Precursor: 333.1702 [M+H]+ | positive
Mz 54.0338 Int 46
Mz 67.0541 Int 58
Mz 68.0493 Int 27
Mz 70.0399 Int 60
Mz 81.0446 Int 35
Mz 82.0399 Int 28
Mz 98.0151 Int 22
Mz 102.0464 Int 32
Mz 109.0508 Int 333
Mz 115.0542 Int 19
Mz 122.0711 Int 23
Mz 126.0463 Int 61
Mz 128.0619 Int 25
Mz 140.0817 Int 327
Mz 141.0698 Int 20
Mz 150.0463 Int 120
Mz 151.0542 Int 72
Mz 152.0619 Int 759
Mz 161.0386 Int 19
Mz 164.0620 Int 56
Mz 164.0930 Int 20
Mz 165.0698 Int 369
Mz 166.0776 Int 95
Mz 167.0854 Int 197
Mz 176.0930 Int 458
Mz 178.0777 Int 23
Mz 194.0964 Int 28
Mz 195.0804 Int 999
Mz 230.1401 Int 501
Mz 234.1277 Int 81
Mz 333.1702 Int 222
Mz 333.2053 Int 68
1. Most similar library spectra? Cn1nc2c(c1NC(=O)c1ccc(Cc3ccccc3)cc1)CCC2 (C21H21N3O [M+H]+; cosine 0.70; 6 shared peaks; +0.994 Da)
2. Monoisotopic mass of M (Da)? 332.1637
3. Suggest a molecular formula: C20H20N4O
4. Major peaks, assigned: 195.0804 C14H11O+; 167.0854 C13H11+; 165.0698 C13H9+; 152.0619 C12H8+; 150.0463 C12H6+
5. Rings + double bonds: 13
6. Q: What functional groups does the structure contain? amide, benzene ring
7. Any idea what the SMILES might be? Cc1ccc(-c2ccc(C(=O)N3CC(Cn4ccnn4)C3)cc2)cc1
8. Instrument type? Orbitrap ID-X, MSn scans merged into one pseudo-MS2
9. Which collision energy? stepped or merged NCE 20/30/40/60
